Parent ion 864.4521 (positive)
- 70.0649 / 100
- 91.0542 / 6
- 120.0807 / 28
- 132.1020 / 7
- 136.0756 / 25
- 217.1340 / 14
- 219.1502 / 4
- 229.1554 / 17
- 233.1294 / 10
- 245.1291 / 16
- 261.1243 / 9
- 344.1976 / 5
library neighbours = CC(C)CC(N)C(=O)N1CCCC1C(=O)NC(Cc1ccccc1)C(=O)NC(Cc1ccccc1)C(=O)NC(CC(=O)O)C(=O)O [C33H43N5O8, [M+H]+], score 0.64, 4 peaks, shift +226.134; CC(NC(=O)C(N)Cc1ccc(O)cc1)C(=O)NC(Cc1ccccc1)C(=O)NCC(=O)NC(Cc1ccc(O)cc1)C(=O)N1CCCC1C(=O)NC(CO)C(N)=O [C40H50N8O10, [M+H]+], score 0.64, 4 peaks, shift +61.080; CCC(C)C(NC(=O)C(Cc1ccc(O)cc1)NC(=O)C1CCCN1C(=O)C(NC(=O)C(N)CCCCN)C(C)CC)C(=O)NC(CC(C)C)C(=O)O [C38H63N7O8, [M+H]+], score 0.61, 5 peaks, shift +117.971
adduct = [M+H]+
neutral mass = 863.4429
formula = C44H61N7O11
fragments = 261.1243 C14H17N2O3+, 245.1291 C14H17N2O2+, 233.1294 C13H17N2O2+, 229.1554 C11H21N2O3+, 217.1340 C13H17N2O+, 136.0756 C8H10NO+, 120.0807 C8H10N+, 70.0649 C4H8N+
smiles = N(C(=O)C(NC(=O)C(Cc1ccccc1)NC(=O)C1CCCN1C(=O)C(N)Cc1ccc(O)cc1)C(C)C)C(CCC(=O)O)C(=O)N1CCCC1C(=O)NC(C(=O)O)C(C)CC
name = H-Tyr-Pro-Phe-Val-Glu-Pro-Ile-OH
instrument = Orbitrap ID-X
collision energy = merged NCE 20/30/60
